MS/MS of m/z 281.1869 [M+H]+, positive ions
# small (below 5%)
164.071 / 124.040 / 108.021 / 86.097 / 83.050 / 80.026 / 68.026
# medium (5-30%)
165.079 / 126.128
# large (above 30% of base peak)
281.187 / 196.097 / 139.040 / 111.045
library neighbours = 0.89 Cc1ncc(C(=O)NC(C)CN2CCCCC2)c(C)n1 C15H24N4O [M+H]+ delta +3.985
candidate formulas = C14H29ClO3 (-3.2 ppm), C15H24N2O3 (+3.3 ppm), C8H21FN8O2 (+8.8 ppm), C15H27ClF2 (+9.6 ppm); 14 CHNOPSFCl formulas within 10 ppm
formula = C15H24N2O3
precursor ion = C15H25N2O3+
fragments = 196.097 C10H14NO3+; 165.079 C9H11NO2+; 164.071 C9H10NO2+; 139.040 C7H7O3+; 126.128 C8H16N+; 111.045 C6H7O2+; 108.021 C6H4O2+
smiles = COCc1ccc(C(=O)NC(C)CN2CCCCC2)o1
instrument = Bruker timsTOF Pro 2
collision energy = 20/40/60 eV combined
ccs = 169.9
